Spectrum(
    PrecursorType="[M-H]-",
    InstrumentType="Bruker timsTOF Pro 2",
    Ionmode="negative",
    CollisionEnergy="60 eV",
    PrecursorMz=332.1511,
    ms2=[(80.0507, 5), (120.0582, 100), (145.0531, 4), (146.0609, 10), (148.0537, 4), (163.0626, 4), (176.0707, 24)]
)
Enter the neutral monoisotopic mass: 333.1576
Ion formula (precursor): C18H22NO5-
Can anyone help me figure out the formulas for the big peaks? 176.0707 C10H10NO2-, 148.0537 C9H8O2-, 146.0609 C9H8NO-, 120.0582 C8H8O-, 80.0507 C5H6N-
Formula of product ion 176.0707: C10H10NO2-
Determine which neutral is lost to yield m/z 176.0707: C8H12O3
Provide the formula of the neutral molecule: C18H23NO5
Which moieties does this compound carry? carboxylic acid; amide; methoxy; benzene ring; pyrrolidine
Predicted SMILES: C1OCCC2(C(=O)O)CN(C(=O)c3cc(C)c(OC)c(C)c3)CC12
